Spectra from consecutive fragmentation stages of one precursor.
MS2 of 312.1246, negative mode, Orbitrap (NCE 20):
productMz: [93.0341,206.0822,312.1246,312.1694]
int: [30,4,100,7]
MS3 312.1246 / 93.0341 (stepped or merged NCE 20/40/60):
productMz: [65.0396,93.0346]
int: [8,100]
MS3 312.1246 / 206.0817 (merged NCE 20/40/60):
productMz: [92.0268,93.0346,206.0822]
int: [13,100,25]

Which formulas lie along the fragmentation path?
C18H18NO4-, minus C12H13NO3 gives C6H5O-
C18H18NO4-, minus C7H6O gives C11H12NO3-
1. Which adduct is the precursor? [M-H]-
2. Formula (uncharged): C18H19NO4
3. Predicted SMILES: O=C(O)c1cccc(OCCN2CCOc3ccccc3C2)c1
